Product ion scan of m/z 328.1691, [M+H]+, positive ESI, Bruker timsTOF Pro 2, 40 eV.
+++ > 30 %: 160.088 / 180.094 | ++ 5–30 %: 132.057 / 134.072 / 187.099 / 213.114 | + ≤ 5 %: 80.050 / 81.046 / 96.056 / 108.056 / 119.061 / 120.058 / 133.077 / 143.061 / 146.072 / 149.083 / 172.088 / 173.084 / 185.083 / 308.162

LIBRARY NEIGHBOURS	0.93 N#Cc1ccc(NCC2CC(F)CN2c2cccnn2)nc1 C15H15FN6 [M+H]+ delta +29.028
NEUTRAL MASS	327.1608
CANDIDATE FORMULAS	C16H18FN7 (+3.2 ppm), C10H20F3N7O2 (-3.8 ppm), C11H25N3O8 (-7.2 ppm); 35 CHNOPSFCl formulas within 10 ppm
FORMULA	C16H18FN7
FRAGMENTS	213.114 C12H13N4+; 187.099 C10H11N4+; 180.094 C9H11FN3+; 160.088 C9H10N3+; 134.072 C7H8N3+
SMILES	Cc1nnc(NCC2CC(F)CN2c2cccnn2)c(C#N)c1C
